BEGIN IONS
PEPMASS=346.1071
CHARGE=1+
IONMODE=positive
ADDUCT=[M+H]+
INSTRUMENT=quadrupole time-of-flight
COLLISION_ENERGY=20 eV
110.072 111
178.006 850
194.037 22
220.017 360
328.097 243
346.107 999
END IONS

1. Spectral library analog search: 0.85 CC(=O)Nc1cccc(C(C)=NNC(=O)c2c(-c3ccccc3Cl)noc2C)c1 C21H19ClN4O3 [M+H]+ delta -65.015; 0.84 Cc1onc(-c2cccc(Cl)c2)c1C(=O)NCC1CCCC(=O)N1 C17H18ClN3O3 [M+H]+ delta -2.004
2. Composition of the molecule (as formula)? C16H16ClN5O2
3. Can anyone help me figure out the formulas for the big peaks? 328.097 C16H15ClN5O+, 220.017 C11H7ClNO2+, 178.006 C9H5ClNO+
4. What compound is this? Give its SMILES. CCc1nc(CNC(=O)c2c(-c3ccccc3Cl)noc2C)n[nH]1
